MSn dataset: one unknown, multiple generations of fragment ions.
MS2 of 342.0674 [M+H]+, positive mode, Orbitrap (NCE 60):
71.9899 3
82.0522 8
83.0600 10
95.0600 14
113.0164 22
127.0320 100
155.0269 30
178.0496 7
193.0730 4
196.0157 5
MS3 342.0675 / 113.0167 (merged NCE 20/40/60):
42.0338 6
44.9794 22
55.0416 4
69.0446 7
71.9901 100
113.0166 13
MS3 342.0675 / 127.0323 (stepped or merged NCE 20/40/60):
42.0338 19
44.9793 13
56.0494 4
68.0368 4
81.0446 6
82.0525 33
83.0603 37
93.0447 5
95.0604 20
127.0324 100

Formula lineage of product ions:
C14H17ClN3O3S+, minus C10H12ClNO3 gives C4H5N2S+
C14H17ClN3O3S+, minus C9H10ClNO3 gives C5H7N2S+
Q: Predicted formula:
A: C14H16ClN3O3S
Q: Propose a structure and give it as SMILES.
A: COc1cc(OC)c(NC(=O)CSc2nccn2C)cc1Cl
